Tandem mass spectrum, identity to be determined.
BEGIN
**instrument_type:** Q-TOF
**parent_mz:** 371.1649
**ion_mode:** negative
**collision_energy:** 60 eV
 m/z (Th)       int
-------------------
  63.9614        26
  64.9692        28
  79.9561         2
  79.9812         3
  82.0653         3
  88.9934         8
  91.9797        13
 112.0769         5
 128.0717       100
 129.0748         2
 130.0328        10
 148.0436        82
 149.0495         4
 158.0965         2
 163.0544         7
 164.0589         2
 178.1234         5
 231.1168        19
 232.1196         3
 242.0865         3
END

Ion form [M-H]-; neutral M computed as 371.1649 + 1.0073 = 372.1722.
formula_candidates=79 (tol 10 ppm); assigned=C17H28N2O5S; error=+0.8 ppm; rdbe=5
Fragments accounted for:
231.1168 C10H19N2O2S-, loss of C7H8O3
148.0436 C5H10NO2S-, loss of C12H17NO3
130.0328 C5H8NOS-, loss of C12H19NO4
128.0717 C6H10NO2-, loss of C11H17NO3S
91.9797 CH2NO2S-, loss of C16H25NO3
64.9692 HO2S-, loss of C17H26N2O3
63.9614 O2S-, loss of C17H27N2O3
It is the C17H28N2O5S compound drawn as O=C(O)C1CCCN(S(=O)(=O)C2CCCN(C(=O)C3CCCC3)C2)C1.
